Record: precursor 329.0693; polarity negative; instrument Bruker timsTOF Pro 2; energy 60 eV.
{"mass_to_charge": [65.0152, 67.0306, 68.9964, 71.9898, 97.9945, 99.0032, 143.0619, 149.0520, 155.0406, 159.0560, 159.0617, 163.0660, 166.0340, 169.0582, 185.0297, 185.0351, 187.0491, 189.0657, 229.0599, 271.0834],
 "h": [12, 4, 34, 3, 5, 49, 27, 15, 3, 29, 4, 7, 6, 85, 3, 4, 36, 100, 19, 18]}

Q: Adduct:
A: [M-H]-
Q: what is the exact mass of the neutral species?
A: 330.0762
Q: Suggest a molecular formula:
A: C13H13F3N4OS
Q: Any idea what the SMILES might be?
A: O=C(Cn1nc(C(F)(F)F)c2c1CCCC2)Nc1nccs1
